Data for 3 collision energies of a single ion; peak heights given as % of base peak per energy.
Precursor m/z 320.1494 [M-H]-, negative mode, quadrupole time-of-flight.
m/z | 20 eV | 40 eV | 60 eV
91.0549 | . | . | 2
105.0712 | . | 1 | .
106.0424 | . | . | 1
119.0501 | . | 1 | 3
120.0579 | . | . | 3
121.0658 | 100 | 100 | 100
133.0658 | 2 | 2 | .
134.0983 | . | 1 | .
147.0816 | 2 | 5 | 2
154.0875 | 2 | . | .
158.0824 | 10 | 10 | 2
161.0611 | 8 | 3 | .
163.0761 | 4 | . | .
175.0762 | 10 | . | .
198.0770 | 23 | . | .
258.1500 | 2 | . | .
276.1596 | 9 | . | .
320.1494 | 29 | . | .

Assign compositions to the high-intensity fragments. 198.0770 C9H12NO4-; 175.0762 C11H11O2-; 158.0824 C7H12NO3-; 121.0658 C8H9O-. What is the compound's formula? C17H23NO5. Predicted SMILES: Cc1ccc(OCC(=O)N(CC(=O)O)C2CCOCC2)c(C)c1.
